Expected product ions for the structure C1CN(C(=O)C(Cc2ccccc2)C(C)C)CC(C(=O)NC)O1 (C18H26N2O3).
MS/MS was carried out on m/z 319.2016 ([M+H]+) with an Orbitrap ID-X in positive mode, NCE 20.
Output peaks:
{"mz": [91.0538,105.0695,145.0968,147.1165,319.2020], "intensity": [20,41,100,43,6]}
